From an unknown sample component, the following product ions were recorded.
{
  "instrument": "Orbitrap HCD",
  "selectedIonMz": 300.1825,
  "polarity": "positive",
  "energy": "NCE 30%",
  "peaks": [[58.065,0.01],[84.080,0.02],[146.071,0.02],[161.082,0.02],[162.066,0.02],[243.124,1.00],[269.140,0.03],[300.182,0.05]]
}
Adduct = [M+H]+
Formula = C16H21N5O
Smiles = CN1CCN(c2ccc(-c3noc(CC4CC4)n3)cn2)CC1
